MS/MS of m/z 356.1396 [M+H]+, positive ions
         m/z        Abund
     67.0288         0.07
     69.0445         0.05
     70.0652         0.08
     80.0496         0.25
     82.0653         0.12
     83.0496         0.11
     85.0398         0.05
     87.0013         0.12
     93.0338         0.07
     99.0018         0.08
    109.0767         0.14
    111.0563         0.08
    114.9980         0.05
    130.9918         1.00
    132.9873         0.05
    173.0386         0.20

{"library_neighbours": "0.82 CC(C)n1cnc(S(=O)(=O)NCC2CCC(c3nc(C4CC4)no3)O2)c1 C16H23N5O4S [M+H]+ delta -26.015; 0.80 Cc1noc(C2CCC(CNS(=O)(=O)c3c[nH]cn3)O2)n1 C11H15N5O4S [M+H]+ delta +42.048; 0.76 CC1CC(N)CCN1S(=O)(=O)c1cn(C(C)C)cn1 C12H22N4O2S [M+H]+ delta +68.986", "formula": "C14H21N5O4S", "precursor_ion": "C14H22N5O4S+", "fragments": "130.9918 C3H3N2O2S+; 111.0563 C5H7N2O+; 109.0767 C6H9N2+; 87.0013 C2H3N2S+; 83.0496 C5H7O+; 82.0653 C5H8N+; 80.0496 C5H6N+; 70.0652 C4H8N+", "groups": "sulfonamide, imidazole", "smiles": "Cc1noc(C2CCC(CNS(=O)(=O)c3cn(C(C)C)cn3)O2)n1", "instrument": "Bruker timsTOF Pro 2", "collision_energy": "60 eV", "ccs": "178.5"}
